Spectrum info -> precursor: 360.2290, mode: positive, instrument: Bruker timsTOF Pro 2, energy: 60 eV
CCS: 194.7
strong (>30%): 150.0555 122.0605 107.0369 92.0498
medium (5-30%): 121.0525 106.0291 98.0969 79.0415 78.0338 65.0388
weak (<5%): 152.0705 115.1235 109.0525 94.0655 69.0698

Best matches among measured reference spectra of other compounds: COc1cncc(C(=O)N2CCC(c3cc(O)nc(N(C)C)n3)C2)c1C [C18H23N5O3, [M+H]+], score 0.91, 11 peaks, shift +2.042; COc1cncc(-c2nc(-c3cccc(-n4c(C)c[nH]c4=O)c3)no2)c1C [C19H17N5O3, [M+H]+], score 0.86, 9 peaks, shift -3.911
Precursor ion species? [M+H]+
What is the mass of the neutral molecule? 359.2209
Chemical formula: C20H29N3O3
Which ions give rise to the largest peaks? 150.0555 C8H8NO2+, 122.0605 C7H8NO+, 107.0369 C6H5NO+, 106.0291 C6H4NO+, 98.0969 C6H12N+, 92.0498 C6H6N+, 79.0415 C5H5N+, 65.0388 C5H5+
In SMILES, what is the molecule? COc1cncc(C(=O)N2CC(NC(=O)C3CC(C)C3)C(C)(C)C2)c1C
